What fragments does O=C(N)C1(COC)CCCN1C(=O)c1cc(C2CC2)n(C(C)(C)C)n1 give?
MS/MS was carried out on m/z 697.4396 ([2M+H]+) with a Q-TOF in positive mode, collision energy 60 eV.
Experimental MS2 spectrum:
strong (>30%): 135.056 [C7H7N2O+] 191.118 [C11H15N2O+] 248.140 [C13H18N3O2+] 304.202 [C17H26N3O2+]
medium (5-30%): 114.092 [C6H12NO+] 216.114 [C12H14N3O+] 261.135 [C13H17N4O2+] 317.198 [C17H25N4O2+]
weak (<5%): 305.197 [C16H25N4O2+]
